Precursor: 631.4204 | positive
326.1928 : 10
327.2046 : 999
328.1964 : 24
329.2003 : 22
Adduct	[2M+Na]+
Formula	C18H28N2O2
Precursor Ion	C36H56N4NaO4+
Instrument	Bruker timsTOF Pro 2
Collision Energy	stepped 20/40/60 eV
Ccs	245.8
